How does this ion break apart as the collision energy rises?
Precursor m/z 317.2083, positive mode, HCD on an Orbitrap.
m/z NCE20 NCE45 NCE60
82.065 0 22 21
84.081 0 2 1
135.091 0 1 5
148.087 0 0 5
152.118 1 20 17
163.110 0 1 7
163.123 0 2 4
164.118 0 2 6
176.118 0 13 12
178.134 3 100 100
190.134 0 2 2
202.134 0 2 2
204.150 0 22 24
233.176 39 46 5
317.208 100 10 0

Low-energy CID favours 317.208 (C16H25N6O+), whereas high-energy CID favours 178.134 (C10H16N3+).
Selected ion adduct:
[M+H]+
MolecularFormula:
C16H24N6O
Q: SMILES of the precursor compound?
CCc1c(C)nc(C)nc1N1CCN(Cc2nnc(C)o2)CC1
Name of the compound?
5-ethyl-2,4-dimethyl-6-{4-[(5-methyl-1,3,4-oxadiazol-2-yl)methyl]piperazin-1-yl}pyrimidine
